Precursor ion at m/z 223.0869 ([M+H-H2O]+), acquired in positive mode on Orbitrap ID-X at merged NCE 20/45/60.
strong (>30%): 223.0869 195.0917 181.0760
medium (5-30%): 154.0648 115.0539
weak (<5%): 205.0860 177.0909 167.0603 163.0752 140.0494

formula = C14H12N2O2
name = 3-(9H-pyrido(3,4-b)indol-1-yl)propanoic acid
smiles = O=C(O)CCc1nccc2c1[nH]c1ccccc12
